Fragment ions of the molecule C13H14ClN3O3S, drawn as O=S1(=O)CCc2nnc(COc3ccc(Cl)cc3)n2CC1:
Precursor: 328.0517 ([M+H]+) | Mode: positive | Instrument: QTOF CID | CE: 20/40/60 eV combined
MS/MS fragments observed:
mz,intensity
95.061,42
97.064,26
110.072,35
122.072,79
124.051,37
136.087,999
200.049,56
201.057,456
328.052,881
Collision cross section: 177.6
